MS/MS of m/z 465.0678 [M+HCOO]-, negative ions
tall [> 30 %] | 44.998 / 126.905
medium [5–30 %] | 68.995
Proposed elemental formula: C19H21IN2O. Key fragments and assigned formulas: 126.905 I-. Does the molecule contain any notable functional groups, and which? amide; tertiary amine; benzene ring; piperidine. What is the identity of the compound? 4-IBP. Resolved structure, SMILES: O=C(NC1CCN(Cc2ccccc2)CC1)c1ccc(I)cc1. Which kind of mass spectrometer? Orbitrap ID-X. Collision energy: NCE 60%.
